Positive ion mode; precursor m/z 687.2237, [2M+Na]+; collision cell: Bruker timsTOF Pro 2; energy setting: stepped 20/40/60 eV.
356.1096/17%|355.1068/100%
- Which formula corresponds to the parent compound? C15H19F3N2OS
